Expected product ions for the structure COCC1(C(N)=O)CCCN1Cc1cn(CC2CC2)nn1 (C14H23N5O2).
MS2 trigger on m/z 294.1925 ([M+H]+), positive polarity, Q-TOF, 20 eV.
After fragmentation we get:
79.0548	2	C6H7+
108.0812	4	C7H10N+
114.0918	9	C6H12NO+
159.1133	4	C7H15N2O2+
249.1715	100	C13H21N4O+
262.1665	5	C13H20N5O+
266.1865	4
294.1930	13	C14H24N5O2+
Ion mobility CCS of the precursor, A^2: 170.9
